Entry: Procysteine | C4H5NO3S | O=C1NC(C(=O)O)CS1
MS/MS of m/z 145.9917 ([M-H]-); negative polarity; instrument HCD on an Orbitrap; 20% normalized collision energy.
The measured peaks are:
> 41.9982 (7)
> 58.9957 (8)
> 102.0016 (17)
> 102.9855 (100)
> 145.9913 (29)
